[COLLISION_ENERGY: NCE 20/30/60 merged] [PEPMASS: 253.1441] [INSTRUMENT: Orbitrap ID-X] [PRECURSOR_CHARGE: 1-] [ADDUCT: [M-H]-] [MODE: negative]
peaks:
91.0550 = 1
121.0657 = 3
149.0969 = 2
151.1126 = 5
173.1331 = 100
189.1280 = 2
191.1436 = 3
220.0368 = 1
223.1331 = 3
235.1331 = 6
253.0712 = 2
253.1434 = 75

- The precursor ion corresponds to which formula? C14H21O4-
- Assign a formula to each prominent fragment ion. 235.1331 C14H19O3-; 173.1331 C13H17-; 151.1126 C10H15O-; 121.0657 C8H9O-
- Which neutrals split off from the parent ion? H2O (water) to 235.1331
- what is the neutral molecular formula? C14H22O4
- Class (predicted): Lipids and lipid-like molecules > Prenol lipids > Monoterpenoids
- Annotated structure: CC(C)C1CCC(CO)=CC1C=C(CO)C(=O)O
- Library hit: Gliocladic acid
- Associated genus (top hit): Hypocrea
